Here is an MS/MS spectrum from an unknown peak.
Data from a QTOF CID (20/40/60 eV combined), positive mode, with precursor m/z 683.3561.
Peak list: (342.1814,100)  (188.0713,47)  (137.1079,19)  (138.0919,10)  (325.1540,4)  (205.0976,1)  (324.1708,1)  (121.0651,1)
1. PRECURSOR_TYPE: [2M+H]+
2. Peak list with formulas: 342.1814 C19H24N3O3+, 188.0713 C11H10NO2+, 137.1079 C8H13N2+
3. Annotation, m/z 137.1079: C8H13N2+
4. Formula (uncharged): C19H23N3O3
5. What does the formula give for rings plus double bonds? 10
6. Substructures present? amide; lactam; benzene ring
7. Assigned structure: CC1(C)C(=O)Nc2cc(C(=O)NC3CCC(=O)NC3C3CC3)ccc21
8. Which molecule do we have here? N-[(2S,3R)-2-cyclopropyl-6-oxopiperidin-3-yl]-3,3-dimethyl-2-oxo-2,3-dihydro-1H-indole-6-carboxamide
